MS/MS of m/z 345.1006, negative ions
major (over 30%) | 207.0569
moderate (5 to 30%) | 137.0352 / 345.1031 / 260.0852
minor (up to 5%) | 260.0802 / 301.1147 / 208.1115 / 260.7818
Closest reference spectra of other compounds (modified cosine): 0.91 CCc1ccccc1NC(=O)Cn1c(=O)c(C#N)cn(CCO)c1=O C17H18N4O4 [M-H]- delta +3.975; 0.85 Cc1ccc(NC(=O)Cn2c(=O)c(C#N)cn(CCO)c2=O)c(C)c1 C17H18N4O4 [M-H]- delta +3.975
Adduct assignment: [M-H]-
Formula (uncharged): C16H15FN4O4
Calculated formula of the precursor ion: C16H14FN4O4-
Which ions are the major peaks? 260.0852 C13H11FN3O2-; 137.0352 C6H5N2O2-
Substructures: amide; alcohol; nitrile; benzene ring; pyrimidine; aryl fluoride
Canonical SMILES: C(#N)c1cn(CCO)c(=O)n(CC(=O)NCc2ccc(F)cc2)c1=O
Proper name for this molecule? 2-[5-cyano-3-(2-hydroxyethyl)-2,6-dioxo-1,2,3,6-tetrahydropyrimidin-1-yl]-N-[(4-fluorophenyl)methyl]acetamide
Instrument: Bruker timsTOF Pro 2
Which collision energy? 20 eV
CCS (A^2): 192.5
